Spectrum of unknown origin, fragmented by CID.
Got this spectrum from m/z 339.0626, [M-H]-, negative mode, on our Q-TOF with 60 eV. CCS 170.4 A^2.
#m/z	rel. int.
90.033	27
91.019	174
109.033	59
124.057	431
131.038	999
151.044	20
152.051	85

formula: C15H14F2N2O3S
smiles: CC(=O)Nc1cc(S(=O)(=O)Nc2cc(F)ccc2C)ccc1F
name: N-{2-fluoro-5-[(5-fluoro-2-methylphenyl)sulfamoyl]phenyl}acetamide
